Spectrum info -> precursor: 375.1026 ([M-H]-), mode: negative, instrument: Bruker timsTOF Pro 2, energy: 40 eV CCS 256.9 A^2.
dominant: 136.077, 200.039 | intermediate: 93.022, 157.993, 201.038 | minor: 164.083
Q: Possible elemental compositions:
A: C13H23F3N2O3S2 (-0.9 ppm), C18H20N2O5S (+1.6 ppm), C16H25O6PS (-2.8 ppm), C13H25ClO10 (-10.0 ppm); 137 CHNOPSFCl formulas within 10 ppm
Q: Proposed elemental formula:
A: C18H20N2O5S
Q: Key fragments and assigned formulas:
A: 200.039 C8H10NO3S-, 157.993 C5H4NO3S-, 136.077 C8H10NO-, 93.022 C5H3NO-
Q: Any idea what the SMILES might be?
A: N1(S(=O)(=O)c2ccc(OC(C)C)nc2)CCC(C(=O)O)c2ccccc21
